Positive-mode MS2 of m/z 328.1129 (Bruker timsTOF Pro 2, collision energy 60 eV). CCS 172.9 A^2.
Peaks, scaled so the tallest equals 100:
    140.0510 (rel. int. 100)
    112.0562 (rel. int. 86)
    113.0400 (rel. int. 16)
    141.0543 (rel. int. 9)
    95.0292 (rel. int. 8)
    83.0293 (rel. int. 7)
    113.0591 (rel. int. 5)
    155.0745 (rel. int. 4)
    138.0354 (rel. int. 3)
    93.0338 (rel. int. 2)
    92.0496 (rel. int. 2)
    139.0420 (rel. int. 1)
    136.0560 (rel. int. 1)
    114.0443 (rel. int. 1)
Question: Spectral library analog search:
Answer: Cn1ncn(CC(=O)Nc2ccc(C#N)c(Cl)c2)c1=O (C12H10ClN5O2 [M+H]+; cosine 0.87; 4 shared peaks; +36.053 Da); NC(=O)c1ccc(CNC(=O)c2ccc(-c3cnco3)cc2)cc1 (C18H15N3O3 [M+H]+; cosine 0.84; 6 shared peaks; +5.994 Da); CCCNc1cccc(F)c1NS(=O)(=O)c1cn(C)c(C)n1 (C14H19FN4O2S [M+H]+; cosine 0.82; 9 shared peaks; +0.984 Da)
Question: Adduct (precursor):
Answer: [M+H]+
Question: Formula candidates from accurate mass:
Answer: C14H18FN3O3S (+1.0 ppm), C12H18ClN7S (+7.1 ppm), C12H22ClNO7 (-8.7 ppm), C8H18ClF4N5O2 (-8.8 ppm); 56 CHNOPSFCl formulas within 10 ppm
Question: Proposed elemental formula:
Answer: C14H18FN3O3S
Question: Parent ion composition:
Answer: C14H19FN3O3S+
Question: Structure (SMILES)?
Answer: N(C)(c1ccc(F)cc1OC)S(=O)(=O)c1cn(C(C)C)cn1
